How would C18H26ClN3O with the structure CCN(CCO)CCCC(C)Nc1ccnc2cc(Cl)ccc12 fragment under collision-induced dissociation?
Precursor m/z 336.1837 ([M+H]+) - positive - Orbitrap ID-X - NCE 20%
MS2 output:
158.154:18[C9H20NO+] 247.099:100[C14H16ClN2+] 336.183:77[C18H27ClN3O+]
